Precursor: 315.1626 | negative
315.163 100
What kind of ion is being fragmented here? [M-H]-. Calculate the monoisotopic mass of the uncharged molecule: 316.1699. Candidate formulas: C17H21FN4O (-0.2 ppm), C16H28O4S (-3.0 ppm), C10H18F2N10 (+4.7 ppm); 13 CHNOPSFCl formulas within 5 ppm. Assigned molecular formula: C17H21FN4O. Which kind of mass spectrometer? Orbitrap ID-X. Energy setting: 20% (normalized).
